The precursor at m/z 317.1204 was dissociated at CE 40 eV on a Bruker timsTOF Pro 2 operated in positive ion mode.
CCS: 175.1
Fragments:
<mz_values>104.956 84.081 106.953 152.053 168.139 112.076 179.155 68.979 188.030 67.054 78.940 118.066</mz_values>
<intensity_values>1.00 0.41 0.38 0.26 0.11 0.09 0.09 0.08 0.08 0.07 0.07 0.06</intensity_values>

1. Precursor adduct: [M+H]+
2. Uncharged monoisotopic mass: 316.1125
3. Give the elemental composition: C13H21ClN4OS
4. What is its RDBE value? 5
5. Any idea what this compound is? 1-{[(5-chloro-1,2,3-thiadiazol-4-yl)methyl]amino}-N-(2-methylpropyl)cyclopentane-1-carboxamide
6. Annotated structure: CC(C)CNC(=O)C1(NCc2nnsc2Cl)CCCC1
